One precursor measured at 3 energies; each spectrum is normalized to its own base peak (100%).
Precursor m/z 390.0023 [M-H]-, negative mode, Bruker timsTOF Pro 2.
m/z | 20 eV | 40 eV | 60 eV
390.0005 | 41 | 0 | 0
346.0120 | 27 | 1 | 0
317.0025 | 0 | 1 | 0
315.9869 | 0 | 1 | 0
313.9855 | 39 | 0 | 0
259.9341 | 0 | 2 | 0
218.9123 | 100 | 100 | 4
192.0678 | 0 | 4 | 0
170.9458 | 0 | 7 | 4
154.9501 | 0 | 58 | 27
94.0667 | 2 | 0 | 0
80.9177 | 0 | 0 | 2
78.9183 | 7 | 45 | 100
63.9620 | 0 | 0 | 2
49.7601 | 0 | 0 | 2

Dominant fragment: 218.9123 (C6H4BrO2S-) at low energy, 78.9183 (Br-) at high energy.
{"fragments": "346.0120 C13H17BrNO3S-, 313.9855 C12H13BrNO2S-, 218.9123 C6H4BrO2S-, 154.9501 C6H4Br-, 78.9183 Br-", "formula": "C14H18BrNO5S", "smiles": "COC1CCN(S(=O)(=O)c2ccc(C(=O)O)cc2Br)CC1C"}
